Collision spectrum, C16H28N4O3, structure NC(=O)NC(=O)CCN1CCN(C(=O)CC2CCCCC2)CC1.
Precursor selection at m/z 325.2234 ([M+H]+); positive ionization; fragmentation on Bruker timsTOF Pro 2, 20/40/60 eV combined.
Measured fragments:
- LOW ABUNDANCE: 70.065 [C4H8N+] 84.069 [C4H8N2+] 125.097 [C8H13O+] 282.218 [C15H28N3O2+] 325.223 [C16H29N4O3+]
- LESS ABUNDANT: 97.101 [C7H13+] 223.181 [C13H23N2O+]
- ABUNDANT: 99.092 [C5H11N2+] 184.108 [C8H14N3O2+] 308.197 [C16H26N3O3+]
CCS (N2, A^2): 190.4
